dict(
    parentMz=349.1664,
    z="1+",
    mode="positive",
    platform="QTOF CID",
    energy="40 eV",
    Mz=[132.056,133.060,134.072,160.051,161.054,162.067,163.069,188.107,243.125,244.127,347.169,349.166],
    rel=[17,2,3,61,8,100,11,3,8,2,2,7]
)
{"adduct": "[M+H]+", "formula": "C20H20N4O2", "smiles": "Cc1[nH]nc2ncc(C(=O)N3CCC4(CCc5ccccc5O4)C3)cc12"}
